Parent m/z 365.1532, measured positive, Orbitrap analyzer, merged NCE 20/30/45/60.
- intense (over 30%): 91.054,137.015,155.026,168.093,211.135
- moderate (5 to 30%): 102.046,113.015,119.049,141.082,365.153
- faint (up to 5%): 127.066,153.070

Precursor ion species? [M+H]+. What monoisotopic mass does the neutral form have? 364.1466. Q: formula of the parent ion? C18H23ClFN4O+. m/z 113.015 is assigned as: C6H6Cl+. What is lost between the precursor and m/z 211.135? C8H7ClO. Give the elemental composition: C18H22ClFN4O. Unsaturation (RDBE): 9. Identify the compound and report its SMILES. CCc1ncnc(N2CCN(C(CO)c3ccc(Cl)cc3)CC2)c1F.
